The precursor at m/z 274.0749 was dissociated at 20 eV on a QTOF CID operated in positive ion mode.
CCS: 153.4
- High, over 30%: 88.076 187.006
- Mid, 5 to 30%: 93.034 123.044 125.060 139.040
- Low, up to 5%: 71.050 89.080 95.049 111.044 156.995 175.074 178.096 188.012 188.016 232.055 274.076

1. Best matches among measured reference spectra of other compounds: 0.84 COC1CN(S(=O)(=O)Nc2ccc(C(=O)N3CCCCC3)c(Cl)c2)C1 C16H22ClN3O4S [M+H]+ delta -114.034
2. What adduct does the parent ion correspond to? [M+H]+
3. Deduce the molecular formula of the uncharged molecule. C11H15NO5S
4. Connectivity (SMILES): COc1cccc(O)c1S(=O)(=O)NC1CCOC1
